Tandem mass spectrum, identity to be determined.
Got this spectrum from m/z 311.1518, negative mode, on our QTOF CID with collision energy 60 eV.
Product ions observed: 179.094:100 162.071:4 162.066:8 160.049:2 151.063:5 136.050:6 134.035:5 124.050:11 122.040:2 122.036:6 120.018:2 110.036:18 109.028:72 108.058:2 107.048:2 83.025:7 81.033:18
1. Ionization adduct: [M-H]-
2. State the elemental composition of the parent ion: C17H19N4O2-
3. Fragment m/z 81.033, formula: C5H5O-
4. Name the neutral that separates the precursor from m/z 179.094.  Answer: C9H8O
5. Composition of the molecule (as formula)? C17H20N4O2
6. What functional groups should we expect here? amide, aniline nitrogen, benzene ring, pyrrolidine
7. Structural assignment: Cc1ccc(CC(=O)NC2CCN(c3ncc[nH]c3=O)C2)cc1
